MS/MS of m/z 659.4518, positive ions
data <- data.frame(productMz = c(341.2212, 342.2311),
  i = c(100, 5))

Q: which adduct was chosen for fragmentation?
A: [2M+Na]+
Q: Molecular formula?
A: C19H30N2O2
Q: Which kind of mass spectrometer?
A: Bruker timsTOF Pro 2
Q: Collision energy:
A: 40 eV
Q: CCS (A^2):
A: 260.6
